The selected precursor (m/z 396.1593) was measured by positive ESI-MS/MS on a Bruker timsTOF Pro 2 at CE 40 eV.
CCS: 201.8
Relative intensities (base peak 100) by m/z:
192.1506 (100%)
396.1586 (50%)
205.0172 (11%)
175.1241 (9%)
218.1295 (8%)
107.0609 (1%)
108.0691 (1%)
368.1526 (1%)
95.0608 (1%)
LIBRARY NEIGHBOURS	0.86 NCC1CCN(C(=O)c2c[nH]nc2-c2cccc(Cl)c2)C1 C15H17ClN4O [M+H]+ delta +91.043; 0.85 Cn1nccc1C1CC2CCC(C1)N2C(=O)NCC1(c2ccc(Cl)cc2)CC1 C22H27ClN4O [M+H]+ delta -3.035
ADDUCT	[M+H]+
FORMULA	C21H22ClN5O
FRAGMENTS	218.1295 C12H16N3O+, 205.0172 C10H6ClN2O+
NAME	5-(2-chlorophenyl)-N-{[1-(pyridin-4-yl)piperidin-4-yl]methyl}-1H-pyrazole-3-carboxamide
SMILES	O=C(NCC1CCN(c2ccncc2)CC1)c1cc(-c2ccccc2Cl)[nH]n1
